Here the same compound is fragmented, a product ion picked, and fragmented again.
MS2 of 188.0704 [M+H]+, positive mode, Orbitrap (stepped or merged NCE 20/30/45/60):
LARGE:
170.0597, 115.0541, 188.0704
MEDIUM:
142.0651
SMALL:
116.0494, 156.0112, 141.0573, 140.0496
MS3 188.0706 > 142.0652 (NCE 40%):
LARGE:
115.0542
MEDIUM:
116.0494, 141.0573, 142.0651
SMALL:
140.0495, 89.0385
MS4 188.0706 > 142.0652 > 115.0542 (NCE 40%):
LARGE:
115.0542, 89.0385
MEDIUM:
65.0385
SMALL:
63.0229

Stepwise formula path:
C11H10NO2+ -(CH2O2)-> C10H8N+ -(CHN)-> C9H7+
Formula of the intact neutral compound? C11H9NO2
SMILES: c1cc(C)nc2c(C(=O)O)cccc12
